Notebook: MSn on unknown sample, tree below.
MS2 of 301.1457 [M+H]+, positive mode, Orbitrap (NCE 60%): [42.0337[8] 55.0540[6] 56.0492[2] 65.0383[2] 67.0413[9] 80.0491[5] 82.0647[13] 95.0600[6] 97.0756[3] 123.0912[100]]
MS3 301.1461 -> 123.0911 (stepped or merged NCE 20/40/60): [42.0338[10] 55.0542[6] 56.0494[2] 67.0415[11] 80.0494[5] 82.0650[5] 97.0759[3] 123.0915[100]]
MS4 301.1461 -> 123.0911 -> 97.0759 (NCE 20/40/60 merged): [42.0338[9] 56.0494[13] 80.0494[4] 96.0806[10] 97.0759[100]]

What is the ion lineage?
C16H18FN4O+ -(C9H7FN2O)-> C7H11N2+ -(C2H2)-> C5H9N2+
formula	C16H17FN4O
smiles	Cc1cc(C)n(C(C)c2nc(-c3ccc(F)c(C)c3)no2)n1
